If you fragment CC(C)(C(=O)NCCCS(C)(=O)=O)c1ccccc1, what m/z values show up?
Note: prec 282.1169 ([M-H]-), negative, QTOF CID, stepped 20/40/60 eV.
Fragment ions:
63.962 15 O2S-
78.986 100 CH3O2S-
162.020 5
162.024 12 C5H8NO3S-
282.117 91 C14H20NO3S-
Collision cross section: 165.9
